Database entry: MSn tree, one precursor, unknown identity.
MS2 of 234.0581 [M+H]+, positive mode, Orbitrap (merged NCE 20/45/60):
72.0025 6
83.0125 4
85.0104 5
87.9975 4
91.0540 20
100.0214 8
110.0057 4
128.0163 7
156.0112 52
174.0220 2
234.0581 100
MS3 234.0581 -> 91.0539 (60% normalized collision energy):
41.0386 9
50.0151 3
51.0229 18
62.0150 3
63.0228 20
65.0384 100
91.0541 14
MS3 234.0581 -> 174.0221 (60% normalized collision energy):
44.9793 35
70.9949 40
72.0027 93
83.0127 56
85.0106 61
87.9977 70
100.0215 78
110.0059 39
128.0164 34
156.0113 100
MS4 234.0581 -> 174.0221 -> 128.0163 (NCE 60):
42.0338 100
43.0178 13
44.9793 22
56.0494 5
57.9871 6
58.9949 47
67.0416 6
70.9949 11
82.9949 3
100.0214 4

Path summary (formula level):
C12H12NO2S+ -(C5H5NO2S)-> C7H7+
1. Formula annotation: C12H11NO2S
2. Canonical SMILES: Cc1nc(Cc2ccccc2)sc1C(=O)O
